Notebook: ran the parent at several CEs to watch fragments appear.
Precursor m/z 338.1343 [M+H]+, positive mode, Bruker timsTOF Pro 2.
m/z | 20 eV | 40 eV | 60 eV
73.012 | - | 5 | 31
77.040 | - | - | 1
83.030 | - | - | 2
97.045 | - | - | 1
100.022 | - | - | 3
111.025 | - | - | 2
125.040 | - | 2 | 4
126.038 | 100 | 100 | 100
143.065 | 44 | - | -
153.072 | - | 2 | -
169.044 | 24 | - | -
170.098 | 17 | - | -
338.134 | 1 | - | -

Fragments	170.098 C9H13FNO+
Formula	C16H20FN3O2S
Name	1-[1-(2-fluorophenoxy)propan-2-yl]-3-[1-(5-methyl-1,3-thiazol-2-yl)ethyl]urea
Smiles	Cc1cnc(C(C)NC(=O)NC(C)COc2ccccc2F)s1
